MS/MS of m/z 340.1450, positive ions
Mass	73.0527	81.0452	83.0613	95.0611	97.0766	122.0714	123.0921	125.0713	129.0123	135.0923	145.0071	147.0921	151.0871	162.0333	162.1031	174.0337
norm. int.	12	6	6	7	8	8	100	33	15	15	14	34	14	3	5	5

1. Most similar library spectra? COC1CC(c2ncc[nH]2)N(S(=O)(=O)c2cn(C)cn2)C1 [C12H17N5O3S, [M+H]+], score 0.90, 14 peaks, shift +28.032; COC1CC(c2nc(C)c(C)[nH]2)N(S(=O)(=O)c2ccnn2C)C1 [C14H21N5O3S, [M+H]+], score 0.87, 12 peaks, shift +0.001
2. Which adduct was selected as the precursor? [M+H]+
3. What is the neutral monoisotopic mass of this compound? 339.1365
4. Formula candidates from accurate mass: C12H26N3O4PS (-1.3 ppm), C14H21N5O3S (+3.6 ppm), C12H23F2N5S2 (+4.2 ppm), C18H23ClFNO2 (-7.1 ppm), C11H22F5N3OS (-7.8 ppm); 49 CHNOPSFCl formulas within 10 ppm
5. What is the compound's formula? C14H21N5O3S
6. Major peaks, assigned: 147.0921 C9H11N2+; 129.0123 C4H5N2OS+; 123.0921 C7H11N2+
7. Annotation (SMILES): COC1CC(c2nc(C)c(C)[nH]2)N(S(=O)(=O)c2cn(C)cn2)C1
8. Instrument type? Bruker timsTOF Pro 2
9. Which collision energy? 40 eV
10. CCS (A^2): 176.6
